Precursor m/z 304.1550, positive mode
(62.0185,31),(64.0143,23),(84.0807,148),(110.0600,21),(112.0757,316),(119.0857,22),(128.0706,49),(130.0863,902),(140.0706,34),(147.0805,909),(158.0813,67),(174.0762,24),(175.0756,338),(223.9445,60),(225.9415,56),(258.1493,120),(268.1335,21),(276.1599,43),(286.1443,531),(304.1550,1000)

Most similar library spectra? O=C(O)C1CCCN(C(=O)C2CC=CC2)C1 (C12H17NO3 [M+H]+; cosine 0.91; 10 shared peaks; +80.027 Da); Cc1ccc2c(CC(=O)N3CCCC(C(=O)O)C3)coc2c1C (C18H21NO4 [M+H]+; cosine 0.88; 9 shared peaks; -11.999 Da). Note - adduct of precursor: [M+H]+. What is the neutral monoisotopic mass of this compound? 303.1471. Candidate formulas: C9H23ClFN5O3 (+1.2 ppm), C17H21NO4 (+2.2 ppm), C18H17N5 (-2.2 ppm); 10 CHNOPSFCl formulas within 5 ppm. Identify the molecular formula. C17H21NO4. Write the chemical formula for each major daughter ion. 286.1443 C17H20NO3+, 147.0805 C10H11O+, 130.0863 C6H12NO2+. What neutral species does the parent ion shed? H2O (water) to 286.1443. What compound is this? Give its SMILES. Cc1cc2c(cc1C)OC(C(=O)N1CCCC(C(=O)O)C1)C2. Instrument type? Orbitrap ID-X. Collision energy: NCE 20%.
